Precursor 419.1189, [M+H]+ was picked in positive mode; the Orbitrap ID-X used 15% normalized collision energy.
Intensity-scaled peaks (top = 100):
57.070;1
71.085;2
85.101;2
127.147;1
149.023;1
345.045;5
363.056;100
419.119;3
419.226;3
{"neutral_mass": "418.1118", "candidate_formulas": "C21H23ClN2O3S (-0.4 ppm), C18H26O7S2 (-0.9 ppm), C21H21Cl2FN4 (-2.6 ppm), C20H28Cl2O3S (-4.8 ppm); 121 CHNOPSFCl formulas within 5 ppm", "formula": "C21H23ClN2O3S", "precursor_ion": "C21H24ClN2O3S+", "smiles": "c1(Cl)ccc(C2=NC(CC(=O)OC(C)(C)C)C(=O)Nc3sc(C)c(C)c32)cc1"}
